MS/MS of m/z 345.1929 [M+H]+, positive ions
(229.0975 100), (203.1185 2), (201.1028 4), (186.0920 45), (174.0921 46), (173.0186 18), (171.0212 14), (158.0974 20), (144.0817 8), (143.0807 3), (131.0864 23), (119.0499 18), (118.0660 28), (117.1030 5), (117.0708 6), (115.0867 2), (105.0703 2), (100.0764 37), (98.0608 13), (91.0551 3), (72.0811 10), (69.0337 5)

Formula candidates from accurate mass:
C18H24N4O3 (+2.3 ppm), C10H29ClN8OS (-5.0 ppm), C12H29ClN4O5 (+8.6 ppm); 41 CHNOPSFCl formulas within 10 ppm
Assigned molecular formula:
C18H24N4O3
Assign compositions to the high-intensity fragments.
229.0975 C13H13N2O2+, 186.0920 C12H12NO+, 174.0921 C11H12NO+, 118.0660 C8H8N+, 100.0764 C5H10NO+
Resolved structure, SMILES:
Cc1ccc(-c2nc(CCNC(=O)NCC(C)(C)C(N)=O)co2)cc1
MS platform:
Bruker timsTOF Pro 2
Which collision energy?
40 eV
CCS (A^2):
186.5
